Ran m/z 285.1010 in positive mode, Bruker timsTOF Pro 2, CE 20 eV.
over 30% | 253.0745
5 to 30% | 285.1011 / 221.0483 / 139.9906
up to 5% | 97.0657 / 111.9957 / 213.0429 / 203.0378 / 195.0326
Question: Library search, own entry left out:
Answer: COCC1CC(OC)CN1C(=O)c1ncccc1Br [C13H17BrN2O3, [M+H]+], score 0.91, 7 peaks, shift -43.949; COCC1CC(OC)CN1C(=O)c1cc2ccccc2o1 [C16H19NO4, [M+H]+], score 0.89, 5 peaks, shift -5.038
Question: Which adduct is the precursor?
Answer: [M+H]+
Question: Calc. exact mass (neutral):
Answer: 284.0928
Question: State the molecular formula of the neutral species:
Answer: C13H17ClN2O3
Question: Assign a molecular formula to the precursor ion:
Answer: C13H18ClN2O3+
Question: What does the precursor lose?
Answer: CH4O (methanol) to 253.0745
Question: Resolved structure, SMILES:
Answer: COCC1CC(OC)CN1C(=O)c1ccc(Cl)cn1
